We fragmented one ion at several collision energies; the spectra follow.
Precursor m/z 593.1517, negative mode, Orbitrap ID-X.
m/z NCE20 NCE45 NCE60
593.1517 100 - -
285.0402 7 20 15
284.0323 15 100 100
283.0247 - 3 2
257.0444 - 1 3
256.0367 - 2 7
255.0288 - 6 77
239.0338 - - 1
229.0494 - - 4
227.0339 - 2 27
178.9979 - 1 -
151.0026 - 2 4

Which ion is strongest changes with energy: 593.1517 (C27H29O15-) at the low end, 284.0323 (C15H8O6-) at the high end.
{"adduct": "[M-H]-", "fragments": "285.0402 C15H9O6-, 284.0323 C15H8O6-, 255.0288 C14H7O5-", "formula": "C27H30O15", "class": "Phenylpropanoids and polyketides > Flavonoids", "name": "Kaempferol-3-O-glucosyl(1-2)rhamnoside", "smiles": "CC1OC(Oc2c(-c3ccc(O)cc3)oc3cc(O)cc(O)c3c2=O)C(OC2OC(CO)C(O)C(O)C2O)C(O)C1O", "reported_from": "Ginkgo biloba"}
